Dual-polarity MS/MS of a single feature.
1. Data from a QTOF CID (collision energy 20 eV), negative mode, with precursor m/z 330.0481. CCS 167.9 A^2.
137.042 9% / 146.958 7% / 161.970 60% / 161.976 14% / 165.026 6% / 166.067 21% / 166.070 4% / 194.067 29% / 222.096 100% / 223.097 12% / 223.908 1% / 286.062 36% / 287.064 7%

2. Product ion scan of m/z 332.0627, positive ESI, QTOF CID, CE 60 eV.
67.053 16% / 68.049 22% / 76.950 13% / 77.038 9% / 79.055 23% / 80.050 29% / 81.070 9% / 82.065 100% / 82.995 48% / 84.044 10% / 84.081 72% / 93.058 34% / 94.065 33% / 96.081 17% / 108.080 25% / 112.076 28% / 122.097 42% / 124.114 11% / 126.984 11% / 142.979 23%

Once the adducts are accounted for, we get 331.0554 from 330.0481 as [M-H]-, 331.0554 from 332.0627 as [M+H]+.
Formula	C13H17NO5S2
Fragments	from the [M+H]+ precursor, 122.097 C8H12N+, 93.058 C6H7N+, 84.081 C5H10N+, 82.995 C4H3S+, 82.065 C5H8N+
Smiles	O=C(O)c1cc(S(=O)(=O)N2CCC(C3(O)CC3)CC2)cs1
